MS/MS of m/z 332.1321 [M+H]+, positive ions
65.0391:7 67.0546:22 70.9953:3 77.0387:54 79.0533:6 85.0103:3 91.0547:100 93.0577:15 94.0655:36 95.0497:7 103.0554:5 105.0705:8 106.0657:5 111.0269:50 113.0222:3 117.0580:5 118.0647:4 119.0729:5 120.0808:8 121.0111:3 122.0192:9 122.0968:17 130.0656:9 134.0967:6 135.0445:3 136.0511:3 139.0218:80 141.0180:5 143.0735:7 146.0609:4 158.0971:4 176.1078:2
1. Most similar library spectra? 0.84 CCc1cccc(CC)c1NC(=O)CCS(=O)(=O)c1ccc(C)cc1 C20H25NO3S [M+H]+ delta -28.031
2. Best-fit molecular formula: C18H21NO3S
3. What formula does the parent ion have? C18H22NO3S+
4. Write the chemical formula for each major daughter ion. 139.0218 C7H7OS+, 111.0269 C6H7S+, 94.0655 C6H8N+, 91.0547 C7H7+, 77.0387 C6H5+
5. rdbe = 9
6. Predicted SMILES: c1ccc(CC)c(NC(=O)CCS(=O)(=O)c2ccc(C)cc2)c1
7. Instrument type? Bruker timsTOF Pro 2
8. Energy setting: 60 eV
9. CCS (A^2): 180.5
